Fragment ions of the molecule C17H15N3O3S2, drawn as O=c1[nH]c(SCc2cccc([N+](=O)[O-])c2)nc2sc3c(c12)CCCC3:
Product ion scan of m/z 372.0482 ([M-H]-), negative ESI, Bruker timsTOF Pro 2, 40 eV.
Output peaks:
205.0442 ... 96 C10H9N2OS-,
280.0316 ... 29,
292.0694 ... 47,
307.0548 ... 31,
308.0639 ... 88,
310.0303 ... 372,
338.0606 ... 999
